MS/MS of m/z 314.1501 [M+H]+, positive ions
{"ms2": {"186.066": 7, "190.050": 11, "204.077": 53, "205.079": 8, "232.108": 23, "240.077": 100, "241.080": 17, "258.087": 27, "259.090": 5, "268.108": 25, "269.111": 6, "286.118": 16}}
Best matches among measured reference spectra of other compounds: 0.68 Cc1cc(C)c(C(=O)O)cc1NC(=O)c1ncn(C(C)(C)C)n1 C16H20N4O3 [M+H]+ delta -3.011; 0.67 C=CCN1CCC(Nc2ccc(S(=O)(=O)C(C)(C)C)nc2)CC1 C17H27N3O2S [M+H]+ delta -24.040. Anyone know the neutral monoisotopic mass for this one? 313.1426. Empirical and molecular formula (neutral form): C17H19N3O3. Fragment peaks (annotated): 258.087 C13H12N3O3+, 240.077 C13H10N3O2+, 204.077 C10H10N3O2+. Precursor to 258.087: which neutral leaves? C4H8. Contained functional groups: ester; amide; benzene ring; imidazole. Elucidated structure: C(=O)(OCC)c1ccc(-n2ccnc2)c(NC(=O)C2CCC2)c1. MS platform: Bruker timsTOF Pro 2. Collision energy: 40 eV. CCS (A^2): 180.2.
